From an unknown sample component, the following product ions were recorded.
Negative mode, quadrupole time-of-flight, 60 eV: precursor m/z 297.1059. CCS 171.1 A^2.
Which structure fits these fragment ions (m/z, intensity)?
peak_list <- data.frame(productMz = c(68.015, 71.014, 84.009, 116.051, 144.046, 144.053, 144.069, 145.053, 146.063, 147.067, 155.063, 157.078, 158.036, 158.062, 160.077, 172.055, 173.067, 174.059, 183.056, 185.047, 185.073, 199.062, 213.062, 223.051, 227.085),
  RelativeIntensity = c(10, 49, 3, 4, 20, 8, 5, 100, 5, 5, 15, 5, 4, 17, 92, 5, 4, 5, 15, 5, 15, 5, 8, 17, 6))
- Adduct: [M-H]-
- Which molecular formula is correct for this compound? C14H16F2N2O3
- Contained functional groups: amide, lactam, alcohol, benzene ring
- Annotated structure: CN1C(=O)CCc2cc(C(=O)NCC(O)C(F)F)ccc21
